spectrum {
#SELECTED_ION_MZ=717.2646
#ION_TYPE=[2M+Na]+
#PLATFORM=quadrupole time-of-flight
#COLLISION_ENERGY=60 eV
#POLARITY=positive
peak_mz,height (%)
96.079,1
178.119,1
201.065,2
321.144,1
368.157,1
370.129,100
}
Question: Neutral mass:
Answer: 347.1382
Question: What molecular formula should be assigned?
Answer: C19H17N5O2
Question: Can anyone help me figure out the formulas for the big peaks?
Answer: 370.129 C19H17N5NaO2+
Question: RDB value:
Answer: 14
Question: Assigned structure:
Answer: Cc1nc(-c2ccco2)ccc1C(=O)NCCNc1ncccc1C#N
